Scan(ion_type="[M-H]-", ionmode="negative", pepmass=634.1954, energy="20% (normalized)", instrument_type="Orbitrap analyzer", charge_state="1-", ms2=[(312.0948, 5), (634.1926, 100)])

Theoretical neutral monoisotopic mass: 635.2025
Formula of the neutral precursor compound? C29H32F3N5O6S
Give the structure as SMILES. Cc1cc(N2C(=O)NC(=O)C2(C)C)cc(C)c1CCS(=O)(=O)N1CCC2(CC1)N=C(c1ccc(OC(F)(F)F)cc1)NC2=O
